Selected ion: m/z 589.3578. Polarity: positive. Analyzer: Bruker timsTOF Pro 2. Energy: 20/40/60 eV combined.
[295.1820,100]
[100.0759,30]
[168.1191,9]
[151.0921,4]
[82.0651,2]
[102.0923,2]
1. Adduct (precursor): [2M+H]+
2. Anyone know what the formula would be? C16H23FN2O2
3. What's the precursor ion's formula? C32H47F2N4O4+
4. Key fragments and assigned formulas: 295.1820 C16H24FN2O2+, 151.0921 C10H12F+, 100.0759 C5H10NO+
5. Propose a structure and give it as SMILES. CC1OCCNC1C(=O)NCC(C)(C)c1ccccc1F
